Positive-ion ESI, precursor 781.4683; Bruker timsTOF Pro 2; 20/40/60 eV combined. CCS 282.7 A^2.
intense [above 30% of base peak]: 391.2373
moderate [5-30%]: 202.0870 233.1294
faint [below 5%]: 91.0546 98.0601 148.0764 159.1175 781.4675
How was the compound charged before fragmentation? [2M+H]+. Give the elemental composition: C25H30N2O2. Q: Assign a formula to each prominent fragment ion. 391.2373 C25H31N2O2+; 233.1294 C13H17N2O2+; 202.0870 C12H12NO2+; 91.0546 C7H7+. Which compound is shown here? N-methyl-4-[(2-oxopyrrolidin-1-yl)methyl]-N-(2-phenylcyclohexyl)benzamide. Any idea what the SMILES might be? CN(C(=O)c1ccc(CN2CCCC2=O)cc1)C1CCCCC1c1ccccc1.
